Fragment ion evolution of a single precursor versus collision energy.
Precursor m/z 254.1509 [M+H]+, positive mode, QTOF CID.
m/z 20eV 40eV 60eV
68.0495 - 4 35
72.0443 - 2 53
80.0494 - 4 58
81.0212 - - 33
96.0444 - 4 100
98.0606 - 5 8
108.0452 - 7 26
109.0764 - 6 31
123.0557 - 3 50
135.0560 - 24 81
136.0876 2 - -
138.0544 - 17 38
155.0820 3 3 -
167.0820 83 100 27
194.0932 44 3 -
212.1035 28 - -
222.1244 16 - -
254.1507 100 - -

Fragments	222.1244 C11H16N3O2+, 212.1035 C9H14N3O3+, 194.0932 C9H12N3O2+, 167.0820 C8H11N2O2+, 138.0544 C7H8NO2+, 135.0560 C7H7N2O+, 123.0557 C6H7N2O+, 109.0764 C6H9N2+
Formula	C12H19N3O3
Smiles	c1(C)c(C(=O)OC)c(C)nn1CC(=O)NC(C)C
